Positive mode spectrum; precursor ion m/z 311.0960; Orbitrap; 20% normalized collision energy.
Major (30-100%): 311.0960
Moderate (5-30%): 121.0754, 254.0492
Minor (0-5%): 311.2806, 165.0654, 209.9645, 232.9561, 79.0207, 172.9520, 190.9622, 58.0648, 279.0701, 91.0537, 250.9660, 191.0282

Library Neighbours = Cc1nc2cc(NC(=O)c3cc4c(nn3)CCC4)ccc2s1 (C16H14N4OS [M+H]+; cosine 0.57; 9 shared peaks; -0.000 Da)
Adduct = [M+H]+
Formula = C16H14N4OS
Precursor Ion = C16H15N4OS+
Smiles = Cc1cccc2sc(NC(=O)c3cc4c(nn3)CCC4)nc12
